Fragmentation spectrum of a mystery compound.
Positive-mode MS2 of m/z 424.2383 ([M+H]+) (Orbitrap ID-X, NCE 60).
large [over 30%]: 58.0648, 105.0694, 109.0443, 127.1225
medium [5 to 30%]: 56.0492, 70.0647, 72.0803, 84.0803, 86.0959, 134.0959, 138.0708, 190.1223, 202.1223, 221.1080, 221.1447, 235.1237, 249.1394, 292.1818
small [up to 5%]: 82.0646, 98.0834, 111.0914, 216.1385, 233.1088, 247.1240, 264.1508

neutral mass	423.2322
precursor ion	C25H31FN3O2+
fragments	127.1225 C7H15N2+, 109.0443 C7H6F+, 105.0694 C8H9+, 84.0803 C5H10N+, 58.0648 C3H8N+
diagnostic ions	109.0443 = fluorobenzyl
formula	C25H30FN3O2
rdbe	12
groups	amide; lactam; tertiary amine; benzene ring; aryl fluoride
smiles	Cc1cccc(CC(=O)N2CCCN(C3CCN(Cc4ccc(F)cc4)C3=O)CC2)c1
name	1-[(4-FLUOROPHENYL)METHYL]-3-{4-[2-(3-METHYLPHENYL)ACETYL]-1,4-DIAZEPAN-1-YL}PYRROLIDIN-2-ONE
